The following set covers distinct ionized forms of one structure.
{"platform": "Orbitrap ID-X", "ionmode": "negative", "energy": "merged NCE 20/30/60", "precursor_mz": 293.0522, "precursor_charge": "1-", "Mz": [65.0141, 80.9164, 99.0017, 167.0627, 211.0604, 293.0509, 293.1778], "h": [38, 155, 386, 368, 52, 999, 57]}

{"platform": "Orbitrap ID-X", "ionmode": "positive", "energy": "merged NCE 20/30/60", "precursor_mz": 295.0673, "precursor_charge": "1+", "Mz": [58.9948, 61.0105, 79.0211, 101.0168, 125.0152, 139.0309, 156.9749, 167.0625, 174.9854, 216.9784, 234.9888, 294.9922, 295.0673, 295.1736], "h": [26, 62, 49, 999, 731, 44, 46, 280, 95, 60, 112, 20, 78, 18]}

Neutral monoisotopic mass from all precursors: 294.0595 from 293.0522 as [M-H]-; 294.0600 from 295.0673 as [M+H]+.
FORMULA	C14H15ClN2OS
FRAGMENTS	from the [M-H]- precursor, 167.0627 C10H12Cl-, 99.0017 C3H3N2S-
CLASS	Benzene and substituted derivatives / Phenylacetamides
SMILES	Clc1ccc(C(C(=O)Nc2nccs2)C(C)C)cc1
NAME	4-CMTB
